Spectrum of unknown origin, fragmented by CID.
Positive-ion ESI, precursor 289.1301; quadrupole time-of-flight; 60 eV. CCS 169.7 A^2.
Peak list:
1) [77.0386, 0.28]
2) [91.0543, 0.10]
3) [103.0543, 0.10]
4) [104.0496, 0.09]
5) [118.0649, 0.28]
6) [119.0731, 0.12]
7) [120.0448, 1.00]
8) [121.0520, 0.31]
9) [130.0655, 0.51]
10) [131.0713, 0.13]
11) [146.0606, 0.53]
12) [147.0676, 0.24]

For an [M+H]+ ion, the uncharged species has mass 289.1301 - 1.0073 = 288.1228 Da.
Accurate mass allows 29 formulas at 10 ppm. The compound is C14H16N4O3 (+2.0 ppm, 9 rings plus double bonds).
Main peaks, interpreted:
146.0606 C9H8NO+, loss of C5H9N3O2
130.0655 C9H8N+, loss of C5H9N3O3
120.0448 C7H6NO+, loss of C7H11N3O2
119.0731 C8H9N+, loss of C6H8N3O3
118.0649 C8H8N+, loss of C6H9N3O3
91.0543 C7H7+, loss of C7H10N4O3
77.0386 C6H5+, loss of C8H12N4O3; phenyl
Assigned: 3-[4-(hydroxymethyl)-1H-1,2,3-triazol-1-yl]-1-(2-methoxyphenyl)pyrrolidin-2-one / C14H16N4O3 / COc1ccccc1N1CCC(n2cc(CO)nn2)C1=O
